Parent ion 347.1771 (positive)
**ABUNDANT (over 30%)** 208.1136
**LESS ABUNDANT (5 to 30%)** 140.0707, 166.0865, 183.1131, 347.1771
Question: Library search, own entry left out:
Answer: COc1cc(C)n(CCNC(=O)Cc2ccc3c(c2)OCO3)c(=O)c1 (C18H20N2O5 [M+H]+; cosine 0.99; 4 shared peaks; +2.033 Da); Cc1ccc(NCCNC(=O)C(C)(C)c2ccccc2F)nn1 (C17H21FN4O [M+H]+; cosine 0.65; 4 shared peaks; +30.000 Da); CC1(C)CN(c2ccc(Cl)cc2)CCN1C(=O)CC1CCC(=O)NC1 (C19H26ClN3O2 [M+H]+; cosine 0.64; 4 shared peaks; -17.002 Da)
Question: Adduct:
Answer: [M+H]+
Question: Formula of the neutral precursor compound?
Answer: C19H23FN2O3
Question: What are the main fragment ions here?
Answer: 208.1136 C12H15FNO+, 183.1131 C9H15N2O2+, 166.0865 C9H12NO2+, 140.0707 C7H10NO2+
Question: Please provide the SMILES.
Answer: O(C)c1cc(C)n(CCNC(=O)CCc2ccc(F)c(C)c2)c(=O)c1
Question: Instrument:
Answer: Orbitrap ID-X
Question: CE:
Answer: NCE 20
